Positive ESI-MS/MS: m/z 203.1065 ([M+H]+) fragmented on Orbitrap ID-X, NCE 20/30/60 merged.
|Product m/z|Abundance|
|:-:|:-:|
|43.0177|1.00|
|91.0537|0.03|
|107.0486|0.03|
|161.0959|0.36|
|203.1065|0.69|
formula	C13H14O2
groups	ketone; benzene ring
name	Demethoxyencecalin
smiles	CC(=O)c1ccc2c(c1)C=CC(C)(C)O2
main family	Asteraceae
